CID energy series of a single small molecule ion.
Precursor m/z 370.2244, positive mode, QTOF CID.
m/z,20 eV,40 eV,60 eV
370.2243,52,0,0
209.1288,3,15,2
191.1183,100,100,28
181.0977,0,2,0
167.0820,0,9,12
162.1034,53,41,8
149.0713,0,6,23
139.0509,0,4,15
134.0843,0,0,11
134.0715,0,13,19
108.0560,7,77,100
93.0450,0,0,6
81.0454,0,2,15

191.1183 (C11H15N2O+) rules the low-energy spectrum, and 108.0560 (C5H6N3+) rules the high-energy one.
Ion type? [M+H]+
Elemental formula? C20H27N5O2
Q: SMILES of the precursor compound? CCCN(CC)c1ccc(C(=O)OC2CCN(c3cccnn3)CC2)cn1
